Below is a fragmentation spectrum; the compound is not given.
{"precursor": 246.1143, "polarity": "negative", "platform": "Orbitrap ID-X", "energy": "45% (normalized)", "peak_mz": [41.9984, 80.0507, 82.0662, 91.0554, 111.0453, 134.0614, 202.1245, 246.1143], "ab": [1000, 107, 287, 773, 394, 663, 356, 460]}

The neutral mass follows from [M-H]- as 246.1143 + 1.0073 = 247.1216 Da.
Q: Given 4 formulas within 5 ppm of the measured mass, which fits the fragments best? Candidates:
C7H17N7OS +0.2 ppm, 61%
C11H18FNO4 -1.7 ppm, 72%
C14H17NO3 +3.0 ppm, 100%
C12H19F2NS +3.8 ppm, 33%
Highest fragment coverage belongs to C14H17NO3, which deviates by +3.0 ppm and has RDBE 7.
Formulas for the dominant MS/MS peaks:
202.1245 C13H16NO-, loss of carbon dioxide (CO2)
134.0614 C8H8NO-, loss of C6H8O2
111.0453 C6H7O2-, loss of C8H9NO
91.0554 C7H7-, loss of C7H9NO3
82.0662 C5H8N-, loss of C9H8O3
80.0507 C5H6N-, loss of C9H10O3
41.9984 CNO-, loss of C13H16O2; cyanate
Bond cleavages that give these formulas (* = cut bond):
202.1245 *C1CCC(NC(=O)c2cccc(C)c2)C1
134.0614 *NC(=O)c1cccc(C)c1
111.0453 *C1CCC(C(=O)O)C1
91.0554 *c1cccc(C)c1
ID: Cc1cccc(C(=O)NC2CCC(C(=O)O)C2)c1  FORMULA: C14H17NO3
